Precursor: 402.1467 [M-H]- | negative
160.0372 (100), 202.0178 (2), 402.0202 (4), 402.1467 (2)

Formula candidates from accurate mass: C16H27ClN5O3P (-0.1 ppm), C18H24F3N3O2S (-0.4 ppm), C23H27ClFNS (+0.7 ppm), C15H31ClNO7P (+3.2 ppm), C13H27F2N5O3S2 (+4.1 ppm); 62 CHNOPSFCl formulas within 5 ppm. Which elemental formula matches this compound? C18H24F3N3O2S. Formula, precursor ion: C18H23F3N3O2S-. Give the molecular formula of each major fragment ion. 160.0372 C7H5F3N-. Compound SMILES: N1(C2(CNC(=O)Nc3cccc(C(F)(F)F)c3)CCOCC2)CCSCC1. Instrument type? Orbitrap ID-X. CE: NCE 30.
